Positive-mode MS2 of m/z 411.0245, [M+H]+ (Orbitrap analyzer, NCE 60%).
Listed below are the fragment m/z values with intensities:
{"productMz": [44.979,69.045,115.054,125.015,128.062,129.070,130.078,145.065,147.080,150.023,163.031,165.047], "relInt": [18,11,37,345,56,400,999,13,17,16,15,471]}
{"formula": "C19H17Cl3N2S", "name": "Butoconazole", "smiles": "Clc1ccc(CCC(Cn2ccnc2)Sc2c(Cl)cccc2Cl)cc1"}
